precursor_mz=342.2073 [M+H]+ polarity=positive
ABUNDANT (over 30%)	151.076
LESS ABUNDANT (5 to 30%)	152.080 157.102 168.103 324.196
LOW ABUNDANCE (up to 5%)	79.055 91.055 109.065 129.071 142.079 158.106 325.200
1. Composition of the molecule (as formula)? C21H27NO3
2. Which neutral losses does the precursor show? H2O (water) to 324.196
3. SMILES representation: Cc1oc(C(C)C)cc1C(=O)NCC1(O)C2C3CC4C5C3CC2C5C41
4. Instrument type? Bruker timsTOF Pro 2
5. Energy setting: 40 eV
6. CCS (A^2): 188.6
